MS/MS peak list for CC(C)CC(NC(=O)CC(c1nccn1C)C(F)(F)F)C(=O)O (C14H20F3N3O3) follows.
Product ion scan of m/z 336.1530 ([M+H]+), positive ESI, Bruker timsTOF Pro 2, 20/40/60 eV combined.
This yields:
Large (over 30%): m/z 205.059 [C8H8F3N2O+]
Medium (5 to 30%): m/z 137.052	157.058	163.049 [C6H6F3N2+]	177.064 [C7H8F3N2+]	336.154 [C14H21F3N3O3+]
Small (up to 5%): m/z 107.061	185.053
